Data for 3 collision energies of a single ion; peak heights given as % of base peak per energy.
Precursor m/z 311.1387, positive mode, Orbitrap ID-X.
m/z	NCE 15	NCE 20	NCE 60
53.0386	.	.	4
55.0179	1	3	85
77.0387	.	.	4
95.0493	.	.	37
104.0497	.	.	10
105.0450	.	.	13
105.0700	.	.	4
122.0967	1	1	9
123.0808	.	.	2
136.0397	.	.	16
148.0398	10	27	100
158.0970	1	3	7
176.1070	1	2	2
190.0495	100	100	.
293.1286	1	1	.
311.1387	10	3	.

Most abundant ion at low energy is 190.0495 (C10H8NO3+); at high energy it is 148.0398 (C8H6NO2+).
adduct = [M+H]+
formula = C18H18N2O3
smiles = Cc1cc(C)cc(NC(=O)CCn2c(=O)oc3ccccc32)c1
